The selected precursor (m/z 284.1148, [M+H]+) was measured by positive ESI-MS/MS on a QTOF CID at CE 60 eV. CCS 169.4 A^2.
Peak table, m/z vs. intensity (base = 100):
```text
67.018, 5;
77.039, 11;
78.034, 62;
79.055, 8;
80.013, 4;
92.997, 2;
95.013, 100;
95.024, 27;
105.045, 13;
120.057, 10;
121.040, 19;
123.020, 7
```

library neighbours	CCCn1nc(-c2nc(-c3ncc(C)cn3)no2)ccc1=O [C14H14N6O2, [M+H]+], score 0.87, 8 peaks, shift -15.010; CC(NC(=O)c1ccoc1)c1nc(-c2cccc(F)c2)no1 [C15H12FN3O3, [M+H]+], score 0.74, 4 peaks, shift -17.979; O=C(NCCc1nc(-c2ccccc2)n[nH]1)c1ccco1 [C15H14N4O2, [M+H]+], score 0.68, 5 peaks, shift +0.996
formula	C14H13N5O2
smiles	c1(-c2nc(-c3ccccn3)no2)ccc(=O)n(CCC)n1
